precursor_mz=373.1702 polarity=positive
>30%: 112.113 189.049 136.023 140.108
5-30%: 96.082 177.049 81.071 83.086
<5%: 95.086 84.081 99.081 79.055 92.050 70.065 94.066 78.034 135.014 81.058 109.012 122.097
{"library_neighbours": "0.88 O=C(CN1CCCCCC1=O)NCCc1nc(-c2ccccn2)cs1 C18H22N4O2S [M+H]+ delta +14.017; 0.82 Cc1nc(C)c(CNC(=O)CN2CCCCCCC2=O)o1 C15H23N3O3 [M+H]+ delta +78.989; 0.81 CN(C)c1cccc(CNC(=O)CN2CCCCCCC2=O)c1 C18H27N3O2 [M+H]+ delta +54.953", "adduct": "[M+H]+", "neutral_mass": "372.1620", "formula": "C19H24N4O2S", "smiles": "O=C(CN1CCCCCCC1=O)NCCc1nc(-c2ccccn2)cs1", "instrument": "Bruker timsTOF Pro 2", "collision_energy": "60 eV", "ccs": "183.8"}
